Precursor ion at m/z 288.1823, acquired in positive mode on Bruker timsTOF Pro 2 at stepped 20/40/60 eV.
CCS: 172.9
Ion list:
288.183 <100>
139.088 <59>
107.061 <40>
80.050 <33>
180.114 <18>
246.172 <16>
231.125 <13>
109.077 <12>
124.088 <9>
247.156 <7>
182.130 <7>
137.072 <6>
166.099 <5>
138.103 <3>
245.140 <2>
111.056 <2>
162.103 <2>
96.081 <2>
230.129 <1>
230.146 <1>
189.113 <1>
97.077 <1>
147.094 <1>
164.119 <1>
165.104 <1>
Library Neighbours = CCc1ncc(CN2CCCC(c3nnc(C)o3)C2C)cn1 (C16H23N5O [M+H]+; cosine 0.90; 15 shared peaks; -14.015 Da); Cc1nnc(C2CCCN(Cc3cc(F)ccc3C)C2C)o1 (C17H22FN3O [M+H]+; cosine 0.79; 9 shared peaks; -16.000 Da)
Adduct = [M+H]+
Neutral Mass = 287.1746
Formula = C15H21N5O
Fragments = 246.172 C13H20N5+, 231.125 C12H15N4O+, 182.130 C9H16N3O+, 180.114 C9H14N3O+, 139.088 C7H11N2O+, 124.088 C6H10N3+, 109.077 C6H9N2+, 107.061 C6H7N2+
Smiles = Cc1ncc(CN2CCCC(c3nnc(C)o3)C2C)cn1
